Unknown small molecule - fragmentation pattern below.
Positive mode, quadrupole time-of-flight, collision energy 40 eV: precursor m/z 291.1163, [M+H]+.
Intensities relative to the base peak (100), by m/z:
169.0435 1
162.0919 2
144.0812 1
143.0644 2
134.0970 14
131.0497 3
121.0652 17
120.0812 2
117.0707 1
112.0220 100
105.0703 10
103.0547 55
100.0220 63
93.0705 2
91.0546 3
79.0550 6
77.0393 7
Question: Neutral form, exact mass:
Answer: 290.1089
Question: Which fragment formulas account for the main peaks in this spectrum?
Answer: 134.0970 C9H12N+, 121.0652 C8H9O+, 112.0220 C5H6NS+, 103.0547 C8H7+, 100.0220 C4H6NS+
Question: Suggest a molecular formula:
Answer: C15H18N2O2S
Question: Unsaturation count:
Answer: 8
Question: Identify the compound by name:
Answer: 3-hydroxy-N-methyl-2-phenyl-N-[2-(1,3-thiazol-2-yl)ethyl]propanamide
Question: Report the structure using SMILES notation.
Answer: CN(CCc1nccs1)C(=O)C(CO)c1ccccc1
